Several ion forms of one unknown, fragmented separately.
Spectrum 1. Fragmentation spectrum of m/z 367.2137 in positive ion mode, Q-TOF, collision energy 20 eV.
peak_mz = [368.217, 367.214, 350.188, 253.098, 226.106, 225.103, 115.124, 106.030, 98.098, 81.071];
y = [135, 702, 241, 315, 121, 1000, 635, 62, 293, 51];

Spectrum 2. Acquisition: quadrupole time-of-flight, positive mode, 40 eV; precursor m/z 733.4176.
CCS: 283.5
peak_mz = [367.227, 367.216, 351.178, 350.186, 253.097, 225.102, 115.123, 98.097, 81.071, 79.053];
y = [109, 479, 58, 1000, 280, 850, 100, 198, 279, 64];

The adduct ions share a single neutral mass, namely 366.2064 from 367.2137 as [M+H]+; 366.2052 from 733.4176 as [2M+H]+.
formula: C21H26N4O2
fragments: from the [M+H]+ precursor, 350.188 C21H24N3O2+, 253.098 C15H13N2O2+, 225.103 C14H13N2O+, 115.124 C6H15N2+, 98.098 C6H12N+
name: N-(4-aminocyclohexyl)-3-phenyl-2-[(pyridin-3-yl)formamido]propanamide
smiles: NC1CCC(NC(=O)C(Cc2ccccc2)NC(=O)c2cccnc2)CC1
